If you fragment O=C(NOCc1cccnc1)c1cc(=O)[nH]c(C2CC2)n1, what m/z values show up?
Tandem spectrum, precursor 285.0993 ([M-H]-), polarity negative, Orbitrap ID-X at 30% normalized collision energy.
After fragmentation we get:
M/Z|Abundance %|assignment
41.998|15|CNO-
65.998|10|
66.035|5|
135.057|14|C7H7N2O-
151.051|12|C7H7N2O2-
163.051|21|C8H7N2O2-
176.047|9|C8H6N3O2-
193.049|100|C8H7N3O3-
